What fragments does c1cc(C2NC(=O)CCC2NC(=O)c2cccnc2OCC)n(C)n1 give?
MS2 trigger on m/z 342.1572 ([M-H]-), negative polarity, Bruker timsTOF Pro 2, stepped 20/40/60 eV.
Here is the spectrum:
s over 30%: [314.1258	342.1571]
m 5 to 30%: [94.0301	137.0352	176.0827]
w up to 5%: [159.0552	177.0672]
Ion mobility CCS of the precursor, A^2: 182.6
